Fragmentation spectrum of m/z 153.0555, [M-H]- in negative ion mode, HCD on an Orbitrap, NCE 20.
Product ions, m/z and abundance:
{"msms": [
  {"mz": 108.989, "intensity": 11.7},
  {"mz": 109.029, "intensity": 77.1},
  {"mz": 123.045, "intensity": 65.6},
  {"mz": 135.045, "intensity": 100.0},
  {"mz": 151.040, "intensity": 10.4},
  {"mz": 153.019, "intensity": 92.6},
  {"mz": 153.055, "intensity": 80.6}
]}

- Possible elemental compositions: C6H12F2S (0.0 ppm), C8H10O3 (-1.4 ppm), C3H11ClN4O (+4.1 ppm)
- Determine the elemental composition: C8H10O3
- Formula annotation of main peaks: 135.045 C8H7O2-, 123.045 C7H7O2-, 109.029 C6H5O2-
